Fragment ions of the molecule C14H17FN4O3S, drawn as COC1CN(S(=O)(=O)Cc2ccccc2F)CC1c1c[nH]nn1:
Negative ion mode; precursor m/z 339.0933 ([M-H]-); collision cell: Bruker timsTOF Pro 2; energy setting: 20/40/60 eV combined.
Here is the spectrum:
107.049 5
108.057 7 C5H6N3-
135.068 10 C6H7N4-
167.094 100 C7H11N4O-
339.094 17 C14H16FN4O3S-
CCS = 171.8
